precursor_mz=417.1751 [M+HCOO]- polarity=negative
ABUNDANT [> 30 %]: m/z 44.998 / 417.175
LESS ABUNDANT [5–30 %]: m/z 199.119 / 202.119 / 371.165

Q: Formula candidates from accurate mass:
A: C17H31F3OS2 (+0.1 ppm), C17H23F3N4O2 (-1.1 ppm), C13H29ClN4O6 (-1.8 ppm), C22H28O3S (+2.6 ppm); 37 CHNOPSFCl formulas within 5 ppm
Q: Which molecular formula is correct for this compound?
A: C17H23F3N4O2
Q: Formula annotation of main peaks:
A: 199.119 C8H15N4O2-
Q: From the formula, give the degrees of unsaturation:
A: 7
Q: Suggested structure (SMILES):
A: NC(=O)NCC1CCCN(C(=O)NCCc2ccccc2C(F)(F)F)C1
Q: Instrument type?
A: Orbitrap ID-X
Q: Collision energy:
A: 15% (normalized)
